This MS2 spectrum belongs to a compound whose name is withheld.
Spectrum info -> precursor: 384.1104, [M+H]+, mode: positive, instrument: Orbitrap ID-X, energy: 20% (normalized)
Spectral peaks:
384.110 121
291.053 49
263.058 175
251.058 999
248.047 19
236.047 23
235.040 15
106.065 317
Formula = C20H18ClN3O3
Smiles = COc1ccc(-c2ccc(C=NNC(=O)CNc3ccccc3)o2)cc1Cl
